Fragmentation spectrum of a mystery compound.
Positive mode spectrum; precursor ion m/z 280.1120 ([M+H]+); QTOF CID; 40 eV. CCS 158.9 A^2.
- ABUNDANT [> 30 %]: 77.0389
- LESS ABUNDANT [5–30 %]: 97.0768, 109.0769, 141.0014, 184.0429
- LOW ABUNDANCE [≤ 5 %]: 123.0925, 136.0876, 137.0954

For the [M+H]+ case the neutral comes to 280.1120 - 1.0073 = 279.1047 Da.
formula_candidates=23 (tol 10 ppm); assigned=C13H17N3O2S; error=+2.1 ppm; rdbe=7
With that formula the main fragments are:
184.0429 C8H10NO2S+, loss of C5H8N2
141.0014 C6H5O2S+, loss of C7H13N3
136.0876 C7H10N3+, loss of C6H8O2S
123.0925 C7H11N2+, loss of C6H7NO2S
109.0769 C6H9N2+, loss of C7H9NO2S
97.0768 C5H9N2+, loss of C8H9NO2S
77.0389 C6H5+, loss of C7H13N3O2S; phenyl
Top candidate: N-[2-(3,5-dimethyl-1H-pyrazol-1-yl)ethyl]benzenesulfonamide, C13H17N3O2S, SMILES c1cccc(S(=O)(=O)NCCn2nc(C)cc2C)c1
